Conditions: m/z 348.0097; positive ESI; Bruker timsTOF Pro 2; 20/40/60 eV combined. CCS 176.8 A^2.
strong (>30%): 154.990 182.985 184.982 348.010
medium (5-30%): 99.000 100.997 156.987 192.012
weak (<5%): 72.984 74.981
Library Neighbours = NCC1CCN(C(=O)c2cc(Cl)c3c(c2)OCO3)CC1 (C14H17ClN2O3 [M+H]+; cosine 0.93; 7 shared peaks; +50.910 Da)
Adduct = [M+H-NH3]+
Neutral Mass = 364.0285
Candidate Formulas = C16H13ClN2O4S (+1.4 ppm), C14H15ClFO6P (+3.0 ppm), C10H15Cl2F5O4 (+6.1 ppm); 170 CHNOPSFCl formulas within 10 ppm
Formula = C16H13ClN2O4S
Fragments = 192.012 C9H6NO2S+; 182.985 C8H4ClO3+; 154.990 C7H4ClO2+; 99.000 C5H4Cl+
Smiles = NC(=O)c1c(NC(=O)c2cc(Cl)c3c(c2)OCO3)sc2c1CCC2
Name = N-{3-carbamoyl-4H,5H,6H-cyclopenta[b]thiophen-2-yl}-7-chloro-1,3-dioxaindane-5-carboxamide
